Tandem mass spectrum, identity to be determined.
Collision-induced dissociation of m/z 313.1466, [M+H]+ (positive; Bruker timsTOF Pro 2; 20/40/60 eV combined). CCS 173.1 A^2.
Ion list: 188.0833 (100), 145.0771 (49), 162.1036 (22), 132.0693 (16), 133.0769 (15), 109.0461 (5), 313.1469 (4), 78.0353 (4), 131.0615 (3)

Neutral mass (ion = [M+H]+): 313.1466 - 1.0073 = 312.1393 Da.
35 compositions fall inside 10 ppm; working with C17H17FN4O (+2.2 ppm; RDBE 11).
Interpretation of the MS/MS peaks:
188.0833 C10H10N3O+, loss of C7H8FN
109.0461 C7H6F+, loss of C10H12N4O; fluorobenzyl
Bond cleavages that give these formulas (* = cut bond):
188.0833 *C(=O)NCCc1cn2ccccc2n1
109.0461 *Cc1ccc(F)cc1
Candidate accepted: O=C(NCCc1cn2ccccc2n1)NCc1ccc(F)cc1, C17H17FN4O.
